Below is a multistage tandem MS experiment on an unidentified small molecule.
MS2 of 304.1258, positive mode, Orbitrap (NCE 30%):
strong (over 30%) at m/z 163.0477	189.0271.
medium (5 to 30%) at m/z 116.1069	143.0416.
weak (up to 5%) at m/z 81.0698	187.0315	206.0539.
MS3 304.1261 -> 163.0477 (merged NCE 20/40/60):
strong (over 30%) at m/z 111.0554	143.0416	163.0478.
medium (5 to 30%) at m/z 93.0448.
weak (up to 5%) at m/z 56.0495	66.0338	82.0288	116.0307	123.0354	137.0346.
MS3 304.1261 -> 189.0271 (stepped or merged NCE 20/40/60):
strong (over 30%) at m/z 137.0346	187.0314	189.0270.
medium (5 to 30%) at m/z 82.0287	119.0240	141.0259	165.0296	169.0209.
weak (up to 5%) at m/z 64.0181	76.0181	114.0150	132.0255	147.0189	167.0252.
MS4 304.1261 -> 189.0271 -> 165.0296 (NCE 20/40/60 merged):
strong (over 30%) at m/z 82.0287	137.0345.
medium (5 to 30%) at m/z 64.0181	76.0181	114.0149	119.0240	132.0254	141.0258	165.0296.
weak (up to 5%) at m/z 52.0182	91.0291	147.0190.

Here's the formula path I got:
C13H17F3N3O2+ -(C7H11NO2)-> C6H6F3N2+
C13H17F3N3O2+ -(C6H13NO)-> C7H4F3N2O+
{"adduct": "[M+H]+", "formula": "C13H16F3N3O2", "smiles": "FC(F)(F)c1ccc(NC(=O)NC2(CO)CCCC2)cn1"}
